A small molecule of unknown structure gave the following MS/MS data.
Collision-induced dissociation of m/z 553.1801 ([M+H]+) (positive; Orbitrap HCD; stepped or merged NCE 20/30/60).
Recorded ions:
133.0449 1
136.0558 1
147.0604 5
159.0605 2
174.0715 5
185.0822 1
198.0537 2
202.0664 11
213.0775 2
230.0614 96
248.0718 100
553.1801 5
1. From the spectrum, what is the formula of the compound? C30H22F2N6O3
2. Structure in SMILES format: Cc1ccc(C(=O)Nc2ccc(Oc3cc4cnn(C)c4cc3-c3cn[nH]c3)c(F)c2)c(=O)n1-c1ccc(F)cc1
3. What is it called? Merestinib
